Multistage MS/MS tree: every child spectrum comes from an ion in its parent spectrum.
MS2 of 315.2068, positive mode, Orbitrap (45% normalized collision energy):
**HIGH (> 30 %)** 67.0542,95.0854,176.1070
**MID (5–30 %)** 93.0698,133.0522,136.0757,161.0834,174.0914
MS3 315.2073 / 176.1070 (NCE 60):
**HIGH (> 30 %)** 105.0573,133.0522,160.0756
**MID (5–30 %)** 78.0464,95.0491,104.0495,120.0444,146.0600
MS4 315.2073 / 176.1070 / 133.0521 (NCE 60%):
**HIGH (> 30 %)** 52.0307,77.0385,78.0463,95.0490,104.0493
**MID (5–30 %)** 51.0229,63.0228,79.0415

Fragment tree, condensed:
C19H27N2O2+, minus C8H13NO gives C11H14NO+, minus C3H7 gives C8H7NO+
1. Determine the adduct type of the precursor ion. [M+H]+
2. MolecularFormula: C19H26N2O2
3. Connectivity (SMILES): COc1ccccc1N1CCC(NC(=O)C(C2CC2)C2CC2)C1
